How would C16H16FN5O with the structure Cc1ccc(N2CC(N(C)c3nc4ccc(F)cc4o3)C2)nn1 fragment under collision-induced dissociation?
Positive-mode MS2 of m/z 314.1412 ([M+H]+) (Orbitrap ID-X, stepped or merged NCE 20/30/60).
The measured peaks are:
	80.049/43
	93.044/56
	107.060/50
	121.076/51
	148.087/1000
	205.077/51
	271.100/61
	314.141/382
